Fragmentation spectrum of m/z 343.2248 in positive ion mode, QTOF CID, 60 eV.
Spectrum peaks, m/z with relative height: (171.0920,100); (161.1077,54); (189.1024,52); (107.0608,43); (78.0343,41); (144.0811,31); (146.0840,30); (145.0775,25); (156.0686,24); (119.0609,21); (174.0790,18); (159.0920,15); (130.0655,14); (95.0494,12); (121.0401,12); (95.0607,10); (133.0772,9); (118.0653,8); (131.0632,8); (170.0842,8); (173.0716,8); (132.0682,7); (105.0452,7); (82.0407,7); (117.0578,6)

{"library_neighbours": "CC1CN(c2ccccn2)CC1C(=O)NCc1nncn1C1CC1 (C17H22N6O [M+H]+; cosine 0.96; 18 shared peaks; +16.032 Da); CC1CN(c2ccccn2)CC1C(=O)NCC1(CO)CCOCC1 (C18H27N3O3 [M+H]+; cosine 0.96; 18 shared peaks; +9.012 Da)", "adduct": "[M+H]+", "formula": "C18H26N6O", "fragments": "189.1024 C11H13N2O+, 171.0920 C11H11N2+, 161.1077 C10H13N2+, 146.0840 C9H10N2+, 145.0775 C9H9N2+, 144.0811 C10H10N+, 107.0608 C6H7N2+, 78.0343 C5H4N+", "rdbe": "9", "smiles": "CC1CN(c2ccccn2)CC1C(=O)NCc1ncnn1C(C)(C)C", "name": "(3S,4S)-N-[(1-tert-butyl-1H-1,2,4-triazol-5-yl)methyl]-4-methyl-1-(pyridin-2-yl)pyrrolidine-3-carboxamide"}
